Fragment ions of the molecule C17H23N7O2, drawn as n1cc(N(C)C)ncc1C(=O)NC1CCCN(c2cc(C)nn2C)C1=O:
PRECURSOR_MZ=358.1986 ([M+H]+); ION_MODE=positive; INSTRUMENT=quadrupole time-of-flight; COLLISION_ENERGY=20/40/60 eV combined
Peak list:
358.1988(85) "C17H24N7O2+"
340.1892(9) "C17H22N7O+"
182.1295(3) "C9H16N3O+"
166.1344(6) "C9H16N3+"
164.1190(51) "C9H14N3+"
151.1104(6)
150.0681(100) "C7H8N3O+"
136.0875(2) "C7H10N3+"
124.0877(3) "C6H10N3+"
123.0804(5)
122.0720(18) "C6H8N3+"
95.0612(44) "C5H7N2+"
80.0385(10) "C4H4N2+"
Collision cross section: 192.2
